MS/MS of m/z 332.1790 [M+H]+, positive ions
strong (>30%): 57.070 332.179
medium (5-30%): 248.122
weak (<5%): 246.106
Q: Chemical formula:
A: C18H25N3OS
Q: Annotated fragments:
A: 248.122 C13H18N3S+, 57.070 C4H9+
Q: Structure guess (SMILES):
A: Cc1ccc(C)c2sc(N3CCN(C(=O)C(C)(C)C)CC3)nc12
Q: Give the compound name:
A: 1-[4-(4,7-dimethyl-1,3-benzothiazol-2-yl)piperazin-1-yl]-2,2-dimethylpropan-1-one
Q: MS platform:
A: Orbitrap ID-X
Q: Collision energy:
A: 20% (normalized)
